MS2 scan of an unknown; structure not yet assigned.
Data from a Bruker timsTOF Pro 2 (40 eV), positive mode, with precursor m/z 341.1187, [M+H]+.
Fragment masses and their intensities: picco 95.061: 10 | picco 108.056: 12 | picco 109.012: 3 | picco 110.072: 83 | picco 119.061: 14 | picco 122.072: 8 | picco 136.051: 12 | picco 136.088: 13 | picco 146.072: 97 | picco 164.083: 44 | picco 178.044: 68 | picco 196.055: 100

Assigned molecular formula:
C16H16N6OS
Translate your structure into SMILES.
Cn1cc(N2CCC(Sc3nncn3-c3ccccc3)C2=O)cn1
